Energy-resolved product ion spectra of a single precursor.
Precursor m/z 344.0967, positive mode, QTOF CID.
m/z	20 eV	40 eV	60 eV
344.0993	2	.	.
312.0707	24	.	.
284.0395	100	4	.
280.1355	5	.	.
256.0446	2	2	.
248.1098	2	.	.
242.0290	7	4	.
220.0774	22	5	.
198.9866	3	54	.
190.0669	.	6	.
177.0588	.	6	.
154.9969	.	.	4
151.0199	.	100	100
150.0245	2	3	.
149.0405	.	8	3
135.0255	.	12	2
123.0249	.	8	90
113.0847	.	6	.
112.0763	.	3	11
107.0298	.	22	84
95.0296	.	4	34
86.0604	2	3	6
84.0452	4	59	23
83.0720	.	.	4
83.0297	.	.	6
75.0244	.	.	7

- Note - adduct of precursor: [M+H]+
- Major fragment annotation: 312.0707 C14H15FNO4S+, 284.0395 C12H11FNO4S+, 198.9866 C8H4FO3S+, 112.0763 C6H10NO+, 107.0298 C7H4F+, 84.0452 C4H6NO+
- Provide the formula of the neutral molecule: C15H18FNO5S
- Give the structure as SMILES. COCCC1COCCN1S(=O)(=O)c1cc2cc(F)ccc2o1
- Which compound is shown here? 4-[(5-fluoro-1-benzofuran-2-yl)sulfonyl]-3-(2-methoxyethyl)morpholine
